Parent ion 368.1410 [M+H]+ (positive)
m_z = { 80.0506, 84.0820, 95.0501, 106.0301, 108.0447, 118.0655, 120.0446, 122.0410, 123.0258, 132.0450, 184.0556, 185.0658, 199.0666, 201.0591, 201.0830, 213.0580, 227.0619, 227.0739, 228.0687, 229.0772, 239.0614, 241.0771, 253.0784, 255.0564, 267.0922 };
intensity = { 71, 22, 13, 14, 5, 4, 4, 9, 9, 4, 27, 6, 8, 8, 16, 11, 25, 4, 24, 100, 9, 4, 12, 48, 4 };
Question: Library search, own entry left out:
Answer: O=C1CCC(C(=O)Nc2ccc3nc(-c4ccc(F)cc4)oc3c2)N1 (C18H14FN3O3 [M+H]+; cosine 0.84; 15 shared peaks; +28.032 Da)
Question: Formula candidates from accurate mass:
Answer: C22H22ClNO2 (-0.5 ppm), C20H18FN3O3 (+1.4 ppm), C17H25ClF3NS (-3.0 ppm), C15H24F2NO5P (-6.2 ppm), C17H28Cl2FNS (+9.2 ppm); 93 CHNOPSFCl formulas within 10 ppm
Question: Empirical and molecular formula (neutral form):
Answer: C20H18FN3O3
Question: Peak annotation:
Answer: 255.0564 C14H8FN2O2+, 229.0772 C13H10FN2O+, 184.0556 C12H7FN+
Question: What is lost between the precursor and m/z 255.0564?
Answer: C6H11NO
Question: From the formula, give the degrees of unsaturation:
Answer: 13
Question: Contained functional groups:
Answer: amide, lactam, benzene ring, aryl fluoride
Question: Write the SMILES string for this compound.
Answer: O=C1CCCCC(C(=O)Nc2ccc3nc(-c4ccc(F)cc4)oc3c2)N1
Question: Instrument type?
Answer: Bruker timsTOF Pro 2
Question: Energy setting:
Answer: 60 eV
Question: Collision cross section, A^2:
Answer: 196.4
